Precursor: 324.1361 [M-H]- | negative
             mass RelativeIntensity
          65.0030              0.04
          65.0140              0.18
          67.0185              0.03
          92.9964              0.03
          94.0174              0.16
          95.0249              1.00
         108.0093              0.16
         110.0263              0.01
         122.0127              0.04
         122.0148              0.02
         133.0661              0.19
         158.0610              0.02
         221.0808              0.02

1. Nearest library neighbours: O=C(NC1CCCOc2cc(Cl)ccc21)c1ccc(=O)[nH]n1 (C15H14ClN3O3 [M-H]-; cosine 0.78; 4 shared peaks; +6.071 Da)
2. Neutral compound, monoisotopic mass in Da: 325.1426
3. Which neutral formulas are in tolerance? C18H19N3O3 (+2.3 ppm), C10H20F5N3O3 (+2.7 ppm), C13H25FNO5P (-6.3 ppm); 38 CHNOPSFCl formulas within 10 ppm
4. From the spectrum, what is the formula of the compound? C18H19N3O3
5. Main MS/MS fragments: 133.0661 C9H9O-, 95.0249 C4H3N2O-, 65.0140 C3HN2-
6. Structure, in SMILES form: Cc1c(C(NC(=O)c2ccc(=O)[nH]n2)C(C)C)oc2ccccc12
7. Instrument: Bruker timsTOF Pro 2
8. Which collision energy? 60 eV
9. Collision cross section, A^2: 189.0
